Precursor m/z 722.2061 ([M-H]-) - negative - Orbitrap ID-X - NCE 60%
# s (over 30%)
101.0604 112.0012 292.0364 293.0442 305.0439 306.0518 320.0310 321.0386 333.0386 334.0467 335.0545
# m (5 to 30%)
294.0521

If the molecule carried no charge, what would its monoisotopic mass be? 723.2139. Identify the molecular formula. C34H36F3NO13. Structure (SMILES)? C(F)(F)(F)C(=O)NC1CC(OC2CC(O)(C(=O)COC(=O)CCCC)Cc3c(O)c4c(c(O)c32)C(=O)c2c(OC)cccc2C4=O)OC(C)C1O. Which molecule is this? Valrubicin.
